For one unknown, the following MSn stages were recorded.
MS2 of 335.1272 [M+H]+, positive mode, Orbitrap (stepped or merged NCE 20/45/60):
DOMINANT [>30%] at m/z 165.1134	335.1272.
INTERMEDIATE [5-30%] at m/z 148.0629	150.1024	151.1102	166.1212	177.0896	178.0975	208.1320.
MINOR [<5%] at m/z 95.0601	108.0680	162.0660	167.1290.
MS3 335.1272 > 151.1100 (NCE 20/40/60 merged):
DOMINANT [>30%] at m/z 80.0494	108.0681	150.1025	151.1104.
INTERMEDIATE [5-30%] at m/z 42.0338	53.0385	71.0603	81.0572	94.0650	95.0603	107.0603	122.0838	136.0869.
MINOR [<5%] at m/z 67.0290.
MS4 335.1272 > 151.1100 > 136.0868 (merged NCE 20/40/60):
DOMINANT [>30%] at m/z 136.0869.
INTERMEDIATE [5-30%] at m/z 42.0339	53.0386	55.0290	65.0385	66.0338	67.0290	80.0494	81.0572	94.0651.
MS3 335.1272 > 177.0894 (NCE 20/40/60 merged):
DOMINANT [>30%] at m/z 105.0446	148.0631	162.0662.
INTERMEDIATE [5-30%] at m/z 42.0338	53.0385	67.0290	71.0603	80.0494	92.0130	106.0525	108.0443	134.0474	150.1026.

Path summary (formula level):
C16H20ClN4O2+ -(C8H7ClNO2)-> C8H13N3+ -(CH3)-> C7H10N3+
FORMULA	C16H19ClN4O2
SMILES	Cc1cc(CNC(=O)COc2ccc(Cl)cc2)nc(N(C)C)n1
